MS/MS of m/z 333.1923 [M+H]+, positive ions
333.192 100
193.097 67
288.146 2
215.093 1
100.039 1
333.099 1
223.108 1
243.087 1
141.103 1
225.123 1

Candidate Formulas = C17H24N4O3 (+0.6 ppm), C17H32O2S2 (+2.0 ppm), C12H27F3N4OS (-2.2 ppm), C15H29N2O4P (-4.4 ppm), C16H28O7 (+4.6 ppm); 15 CHNOPSFCl formulas within 5 ppm
Formula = C17H24N4O3
Smiles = N1CC2(CCN(C(=O)CCc3nnc(C4CCCC4)o3)C2)CC1=O
Instrument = Orbitrap ID-X
Collision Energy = NCE 20%
